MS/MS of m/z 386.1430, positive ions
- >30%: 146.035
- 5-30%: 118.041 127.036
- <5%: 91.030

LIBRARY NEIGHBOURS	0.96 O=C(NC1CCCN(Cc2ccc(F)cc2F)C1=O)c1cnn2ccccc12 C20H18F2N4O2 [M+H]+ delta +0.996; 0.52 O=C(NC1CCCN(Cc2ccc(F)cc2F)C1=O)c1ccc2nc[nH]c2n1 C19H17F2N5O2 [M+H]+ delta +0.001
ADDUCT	[M+H]+
FORMULA	C19H17F2N5O2
SMILES	N1(Cc2ccc(F)cc2F)CCCC(NC(=O)c2cnn3cccnc23)C1=O
INSTRUMENT	Bruker timsTOF Pro 2
COLLISION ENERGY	60 eV
CCS	187.3
